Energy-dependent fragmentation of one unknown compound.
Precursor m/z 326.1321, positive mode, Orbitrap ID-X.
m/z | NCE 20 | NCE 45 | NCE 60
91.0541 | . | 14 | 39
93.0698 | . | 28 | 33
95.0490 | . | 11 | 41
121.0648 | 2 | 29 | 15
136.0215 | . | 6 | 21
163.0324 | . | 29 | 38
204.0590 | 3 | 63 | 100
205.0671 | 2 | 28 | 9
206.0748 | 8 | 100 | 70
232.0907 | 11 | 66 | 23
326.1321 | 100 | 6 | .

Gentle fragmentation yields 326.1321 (C18H20N3OS+) as the main ion, while stronger fragmentation makes 204.0590 (C10H10N3S+) the main ion.
Q: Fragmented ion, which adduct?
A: [M+H]+
Q: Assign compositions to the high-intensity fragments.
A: 232.0907 C12H14N3S+; 206.0748 C10H12N3S+; 204.0590 C10H10N3S+; 121.0648 C8H9O+; 95.0490 C6H7O+; 93.0698 C7H9+; 91.0541 C7H7+
Q: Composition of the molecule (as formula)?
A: C18H19N3OS
Q: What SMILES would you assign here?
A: c1ccccc1OCCSc1nnc(C)n1-c1cccc(C)c1
